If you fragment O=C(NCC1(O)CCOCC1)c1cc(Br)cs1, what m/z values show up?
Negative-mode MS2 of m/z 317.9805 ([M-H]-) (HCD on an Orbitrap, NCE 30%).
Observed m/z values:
41.998 ... 999 (CNO-); 156.066 ... 584 (C7H10NO3-); 160.906 ... 511 (C4H2BrS-); 317.979 ... 107 (C11H13BrNO3S-)
